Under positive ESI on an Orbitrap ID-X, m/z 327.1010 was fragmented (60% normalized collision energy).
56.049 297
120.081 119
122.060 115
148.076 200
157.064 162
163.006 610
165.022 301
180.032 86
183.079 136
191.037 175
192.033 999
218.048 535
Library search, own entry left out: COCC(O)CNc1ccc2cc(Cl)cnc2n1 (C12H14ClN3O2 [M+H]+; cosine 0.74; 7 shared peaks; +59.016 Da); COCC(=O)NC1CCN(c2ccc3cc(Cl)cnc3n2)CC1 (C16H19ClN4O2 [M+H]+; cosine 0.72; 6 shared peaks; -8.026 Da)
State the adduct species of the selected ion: [M+H]+
Candidate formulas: C17H15ClN4O (+0.9 ppm), C15H11FN6O2 (+3.0 ppm), C16H19ClO5 (+5.0 ppm); 39 CHNOPSFCl formulas within 5 ppm
Which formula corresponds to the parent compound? C17H15ClN4O
Major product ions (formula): 218.048 C11H9ClN3+, 192.033 C9H7ClN3+, 191.037 C10H8ClN2+, 165.022 C8H6ClN2+, 163.006 C8H4ClN2+, 157.064 C9H7N3+, 148.076 C9H10NO+, 56.049 C3H6N+
Note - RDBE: 12
Substructure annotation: benzene ring; pyridine; pyrimidine; aryl chloride
Inferred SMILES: Cc1cc(OC2CN(c3ncnc4ccc(Cl)cc34)C2)ccn1
